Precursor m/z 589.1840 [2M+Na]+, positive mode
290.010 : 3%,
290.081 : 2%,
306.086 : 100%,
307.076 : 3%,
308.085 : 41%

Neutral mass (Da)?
283.0975
Write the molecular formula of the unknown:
C14H18ClNO3
Instrument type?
Bruker timsTOF Pro 2
Which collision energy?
40 eV
Collision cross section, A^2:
226.0
